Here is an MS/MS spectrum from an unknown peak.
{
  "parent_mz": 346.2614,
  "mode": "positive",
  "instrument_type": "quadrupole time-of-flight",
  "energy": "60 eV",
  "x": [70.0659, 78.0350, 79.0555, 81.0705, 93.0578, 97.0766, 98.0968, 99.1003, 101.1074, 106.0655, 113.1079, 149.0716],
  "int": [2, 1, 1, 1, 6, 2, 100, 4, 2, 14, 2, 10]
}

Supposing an [M+H]+ ion, M works out to 346.2614 - 1.0073 = 345.2541 Da.
Candidates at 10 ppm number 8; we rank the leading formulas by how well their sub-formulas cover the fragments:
C19H31N5O +3.7 ppm, 97%
C16H32FN5O2 +0.3 ppm, 87%
C17H36N3O2P -1.1 ppm, 80%
C16H35N5OS -6.1 ppm, 80%
Result: C19H31N5O explains the most MS/MS signal at +3.7 ppm, RDBE 7.
Working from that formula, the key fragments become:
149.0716 C8H9N2O+, loss of C11H23N3
106.0655 C7H8N+, loss of C12H24N4O
98.0968 C6H12N+, loss of C13H20N4O
93.0578 C6H7N+, loss of C13H25N4O
Q: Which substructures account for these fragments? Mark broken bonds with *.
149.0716 *C(=O)NCCc1cccnc1
106.0655 *CCc1cccnc1
98.0968 *CC1CCN(*)CC1
93.0578 *Cc1cccnc1
Formula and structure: C19H31N5O; CN1CCN(CC2CCN(C(=O)NCCc3cccnc3)CC2)CC1
